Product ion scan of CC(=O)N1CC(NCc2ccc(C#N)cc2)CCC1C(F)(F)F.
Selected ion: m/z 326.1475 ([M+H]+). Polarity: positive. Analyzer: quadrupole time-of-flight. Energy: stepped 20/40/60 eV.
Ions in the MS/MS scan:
dominant, > 30 %:
152.069 [C6H9F3N+]
intermediate, 5–30 %:
116.050 [C8H6N+], 194.079 [C8H11F3NO+], 284.137 [C14H17F3N3+], 326.148 [C16H19F3N3O+]
minor, ≤ 5 %:
85.045, 89.039 [C7H5+], 124.037 [C4H5F3N+], 132.062 [C6H8F2N+]
Ion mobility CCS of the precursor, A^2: 179.6
